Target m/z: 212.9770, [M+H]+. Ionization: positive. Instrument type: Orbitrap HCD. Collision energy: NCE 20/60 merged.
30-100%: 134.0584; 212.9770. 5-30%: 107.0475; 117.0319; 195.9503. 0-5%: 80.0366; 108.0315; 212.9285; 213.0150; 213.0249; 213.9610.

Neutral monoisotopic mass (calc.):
211.9698
For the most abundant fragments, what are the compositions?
195.9503 C6H3BrN3+; 134.0584 C6H6N4+; 117.0319 C6H3N3+
Neutral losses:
H3N (ammonia) to 195.9503; Br (a bromine radical) to 134.0584
Composition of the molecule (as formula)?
C6H5BrN4
Compound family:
Organoheterocyclic compounds > Pyrrolopyrimidines
Identify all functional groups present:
aniline nitrogen; pyrimidine; aryl bromide
Suggested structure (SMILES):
Nc1[nH]cnc2ncc(Br)c1-2
